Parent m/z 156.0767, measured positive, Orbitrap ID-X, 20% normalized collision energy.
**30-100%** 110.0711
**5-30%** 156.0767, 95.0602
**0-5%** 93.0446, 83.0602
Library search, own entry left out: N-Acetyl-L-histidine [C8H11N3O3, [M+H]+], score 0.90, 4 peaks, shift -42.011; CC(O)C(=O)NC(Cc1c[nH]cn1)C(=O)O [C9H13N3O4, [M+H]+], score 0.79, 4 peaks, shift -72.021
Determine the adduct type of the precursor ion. [M+H]+
Formula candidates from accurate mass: C6H9N3O2 (-0.3 ppm)
What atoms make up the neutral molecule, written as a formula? C6H9N3O2
What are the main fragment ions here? 110.0711 C5H8N3+, 95.0602 C5H7N2+
What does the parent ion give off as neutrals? CH2O2 (formic acid (or H2O + CO)) to 110.0711
Q: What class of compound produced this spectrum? Amino acids, peptides, and analogues
Name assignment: L-histidine
Candidate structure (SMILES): NC(Cc1cnc[nH]1)C(=O)O
Which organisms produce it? Caenorhabditis elegans, Phaseolus vulgaris, Trigonella foenum-graecum, Saccharomyces cerevisiae and 12 more
